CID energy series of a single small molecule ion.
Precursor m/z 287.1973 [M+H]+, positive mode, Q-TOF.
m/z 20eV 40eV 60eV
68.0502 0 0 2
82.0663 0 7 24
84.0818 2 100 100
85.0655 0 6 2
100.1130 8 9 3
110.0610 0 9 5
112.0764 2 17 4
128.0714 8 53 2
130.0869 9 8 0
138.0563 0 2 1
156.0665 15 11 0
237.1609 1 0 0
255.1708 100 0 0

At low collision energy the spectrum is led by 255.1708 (C13H23N2O3+); at high energy, 84.0818 (C5H10N+) takes over.
Question: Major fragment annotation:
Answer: 255.1708 C13H23N2O3+, 156.0665 C7H10NO3+, 128.0714 C6H10NO2+, 112.0764 C6H10NO+, 84.0818 C5H10N+, 82.0663 C5H8N+
Question: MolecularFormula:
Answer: C14H26N2O4
Question: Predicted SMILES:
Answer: CCC(CC)(CNC(=O)N1CCC(C)(C(=O)O)C1)OC
